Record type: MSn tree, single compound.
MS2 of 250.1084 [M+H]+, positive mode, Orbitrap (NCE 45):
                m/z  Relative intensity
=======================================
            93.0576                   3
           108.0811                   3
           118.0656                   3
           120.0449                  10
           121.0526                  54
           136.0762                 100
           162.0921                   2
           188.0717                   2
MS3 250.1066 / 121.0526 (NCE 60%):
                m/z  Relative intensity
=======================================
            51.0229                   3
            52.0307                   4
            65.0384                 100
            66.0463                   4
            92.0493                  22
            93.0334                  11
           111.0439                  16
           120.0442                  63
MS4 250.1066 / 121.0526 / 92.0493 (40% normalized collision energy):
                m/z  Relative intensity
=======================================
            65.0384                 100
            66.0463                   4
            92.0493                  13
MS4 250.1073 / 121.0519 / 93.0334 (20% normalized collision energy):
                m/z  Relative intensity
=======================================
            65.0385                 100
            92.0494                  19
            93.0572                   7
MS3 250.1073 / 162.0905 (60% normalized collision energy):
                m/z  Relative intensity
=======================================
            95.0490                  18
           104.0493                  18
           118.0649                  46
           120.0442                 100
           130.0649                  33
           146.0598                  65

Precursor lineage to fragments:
C13H16NO4+, minus C6H9O3 gives C7H7NO+, minus CHO gives C6H6N+
C13H16NO4+, minus C6H9O3 gives C7H7NO+, minus CH2N gives C6H5O+
C13H16NO4+, minus C3H4O3 gives C10H12NO+
Molecular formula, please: C13H15NO4. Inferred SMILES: COc1ccccc1N1CC(C(=O)O)CCC1=O.
